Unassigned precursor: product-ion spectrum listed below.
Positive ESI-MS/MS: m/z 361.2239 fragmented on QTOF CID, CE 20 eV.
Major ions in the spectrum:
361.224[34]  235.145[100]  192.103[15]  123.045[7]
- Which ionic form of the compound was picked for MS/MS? [M+H]+
- Formula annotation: C19H28N4O3
- Resolved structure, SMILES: Cc1cc(C(=O)NC2CCN(Cc3nc(C(C)(C)C)no3)CC2)c(C)o1
- Record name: N-{1-[(3-tert-butyl-1,2,4-oxadiazol-5-yl)methyl]piperidin-4-yl}-2,5-dimethylfuran-3-carboxamide
